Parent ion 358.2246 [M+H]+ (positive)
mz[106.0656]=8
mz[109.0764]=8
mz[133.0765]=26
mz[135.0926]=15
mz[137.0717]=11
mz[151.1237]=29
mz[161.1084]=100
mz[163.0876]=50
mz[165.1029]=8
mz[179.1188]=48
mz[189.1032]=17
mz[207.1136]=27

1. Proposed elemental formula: C19H27N5O2
2. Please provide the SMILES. CCn1cc(C(=O)N2CCC(n3cc(C)cn3)C2)c(C2CCOCC2)n1
3. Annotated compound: 1-ethyl-4-[3-(4-methyl-1H-pyrazol-1-yl)pyrrolidine-1-carbonyl]-3-(oxan-4-yl)-1H-pyrazole
4. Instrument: Bruker timsTOF Pro 2
5. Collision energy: 40 eV
6. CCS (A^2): 185.7
